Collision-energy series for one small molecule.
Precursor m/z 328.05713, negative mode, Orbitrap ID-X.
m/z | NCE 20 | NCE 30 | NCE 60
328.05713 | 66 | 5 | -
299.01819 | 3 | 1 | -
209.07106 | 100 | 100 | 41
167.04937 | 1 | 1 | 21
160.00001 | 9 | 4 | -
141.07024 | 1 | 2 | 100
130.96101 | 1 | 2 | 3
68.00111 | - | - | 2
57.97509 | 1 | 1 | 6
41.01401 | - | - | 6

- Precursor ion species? [M-H]-
- Assign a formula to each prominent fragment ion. 167.04937 C12H7O-, 141.07024 C11H9-
- Formula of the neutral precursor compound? C16H15N3OS2
- Resolved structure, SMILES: CCSc1nnc(NC(=O)Cc2cccc3ccccc23)s1
